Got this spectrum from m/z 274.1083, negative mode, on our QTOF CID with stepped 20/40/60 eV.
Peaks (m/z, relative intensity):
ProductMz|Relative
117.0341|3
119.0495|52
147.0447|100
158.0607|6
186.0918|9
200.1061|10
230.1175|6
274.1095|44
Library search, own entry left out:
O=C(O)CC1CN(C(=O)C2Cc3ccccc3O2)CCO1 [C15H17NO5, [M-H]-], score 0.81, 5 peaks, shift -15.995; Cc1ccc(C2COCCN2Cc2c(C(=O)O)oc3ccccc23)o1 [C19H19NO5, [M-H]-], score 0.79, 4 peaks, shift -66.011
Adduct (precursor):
[M-H]-
Computed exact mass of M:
275.1158
Chemical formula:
C15H17NO4
Elemental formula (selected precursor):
C15H16NO4-
Major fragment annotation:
230.1175 C14H16NO2-; 200.1061 C13H14NO-; 186.0918 C12H12NO-; 158.0607 C10H8NO-; 119.0495 C8H7O-
What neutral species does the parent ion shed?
CO2 (carbon dioxide) to 230.1175
Propose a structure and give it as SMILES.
C1(CC(=O)O)CN(Cc2coc3ccccc23)CCO1
